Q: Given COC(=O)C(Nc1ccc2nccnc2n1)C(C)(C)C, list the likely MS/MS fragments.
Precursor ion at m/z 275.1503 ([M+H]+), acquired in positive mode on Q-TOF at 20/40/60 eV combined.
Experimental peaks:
- major, >30%: 147.0673, 215.1301
- moderate, 5-30%: 130.0407, 146.0716, 159.0700, 243.1247, 275.1509
Collision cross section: 162.5
